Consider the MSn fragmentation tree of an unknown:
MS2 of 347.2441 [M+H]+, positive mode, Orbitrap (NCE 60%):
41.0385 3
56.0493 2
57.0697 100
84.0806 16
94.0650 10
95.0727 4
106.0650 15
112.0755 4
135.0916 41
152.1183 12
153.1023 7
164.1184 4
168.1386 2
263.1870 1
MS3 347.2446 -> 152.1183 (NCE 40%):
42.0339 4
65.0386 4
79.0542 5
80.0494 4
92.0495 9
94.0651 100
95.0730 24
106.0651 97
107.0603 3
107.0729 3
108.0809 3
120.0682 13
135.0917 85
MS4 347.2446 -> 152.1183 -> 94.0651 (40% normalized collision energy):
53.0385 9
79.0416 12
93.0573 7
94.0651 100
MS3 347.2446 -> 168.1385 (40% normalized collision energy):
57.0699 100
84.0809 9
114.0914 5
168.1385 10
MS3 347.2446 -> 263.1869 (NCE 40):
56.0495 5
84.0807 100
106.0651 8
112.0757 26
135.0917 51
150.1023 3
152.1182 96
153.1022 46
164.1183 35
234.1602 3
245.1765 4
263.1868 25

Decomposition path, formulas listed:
C19H31N4O2+ -(C11H17NO2)-> C8H14N3+ -(C2H6N2)-> C6H8N+
C19H31N4O2+ -(C9H13N3O)-> C10H18NO+
C19H31N4O2+ -(C5H8O)-> C14H23N4O+
Which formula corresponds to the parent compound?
C19H30N4O2
Enter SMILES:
C(=O)(NCc1cccc(N(C)C)n1)C1CCCN(C(=O)C(C)(C)C)C1
